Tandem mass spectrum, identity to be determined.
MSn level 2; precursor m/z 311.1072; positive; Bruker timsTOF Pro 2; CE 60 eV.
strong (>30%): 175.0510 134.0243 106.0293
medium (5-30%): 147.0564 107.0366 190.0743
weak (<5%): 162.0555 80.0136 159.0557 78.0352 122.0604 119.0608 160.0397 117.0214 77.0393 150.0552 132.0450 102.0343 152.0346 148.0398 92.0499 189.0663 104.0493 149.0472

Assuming [M+H]+, subtracting the adduct gives 311.1072 - 1.0073 = 310.0999 Da for the neutral.
Elemental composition C14H18N2O4S (+3.9 ppm, RDBE 7), picked from 56 formulas within 10 ppm.
Main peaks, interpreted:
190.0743 C10H10N2O2+, loss of C4H9O2S
175.0510 C9H7N2O2+, loss of C5H12O2S
160.0397 C9H6NO2+, loss of C5H13NO2S
159.0557 C9H7N2O+, loss of C5H12O3S
147.0564 C8H7N2O+, loss of C6H12O3S
119.0608 C7H7N2+, loss of C7H12O4S
Assign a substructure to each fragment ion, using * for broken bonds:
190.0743 *Cc1nc2ccc(OC)cc2c(=O)[nH]1
175.0510 *c1nc2ccc(OC)cc2c(=O)[nH]1
159.0557 *Cc1nc2ccc(*)cc2c(=O)[nH]1
147.0564 *c1ccc2nc(*)[nH]c(=O)c2c1
Our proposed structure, CCCCS(=O)(=O)Cc1nc2ccc(OC)cc2c(=O)[nH]1, matches the formula C14H18N2O4S.
